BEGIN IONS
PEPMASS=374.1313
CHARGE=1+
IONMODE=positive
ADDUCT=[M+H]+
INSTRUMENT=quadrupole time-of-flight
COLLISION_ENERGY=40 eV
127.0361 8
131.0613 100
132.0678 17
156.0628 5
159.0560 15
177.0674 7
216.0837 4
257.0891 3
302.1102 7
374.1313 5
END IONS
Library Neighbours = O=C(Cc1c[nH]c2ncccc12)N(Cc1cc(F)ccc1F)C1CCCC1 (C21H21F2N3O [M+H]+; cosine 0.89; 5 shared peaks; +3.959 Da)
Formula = C19H17F2N3O3
Precursor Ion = C19H18F2N3O3+
Smiles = O=C(O)CCN(Cc1cccc(F)c1F)C(=O)Cc1c[nH]c2ncccc12
